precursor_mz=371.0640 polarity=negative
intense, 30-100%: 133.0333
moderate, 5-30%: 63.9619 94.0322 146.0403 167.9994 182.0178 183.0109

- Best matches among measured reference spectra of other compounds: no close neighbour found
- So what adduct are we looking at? [M-H]-
- Calc. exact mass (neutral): 372.0711
- Formulas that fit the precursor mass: C16H18ClFN2O3S (+0.6 ppm), C10H14ClN10O2P (-3.9 ppm), C10H16ClF2N6O3P (+9.3 ppm); 171 CHNOPSFCl formulas within 10 ppm
- What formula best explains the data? C16H18ClFN2O3S
- Fragment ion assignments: 182.0178 C9H6ClFN-, 146.0403 C9H5FN-, 133.0333 C5H9O2S-, 63.9619 O2S-
- Which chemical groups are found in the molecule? amide, sulfone, benzene ring, indole, aryl fluoride, aryl chloride
- SMILES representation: O=C(NCCc1c[nH]c2cc(F)c(Cl)cc12)C1CCCS(=O)(=O)C1
- What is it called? N-[2-(5-chloro-6-fluoro-1H-indol-3-yl)ethyl]-1,1-dioxo-1lambda6-thiane-3-carboxamide
- Instrument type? Bruker timsTOF Pro 2
- Energy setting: 60 eV
- CCS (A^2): 201.7
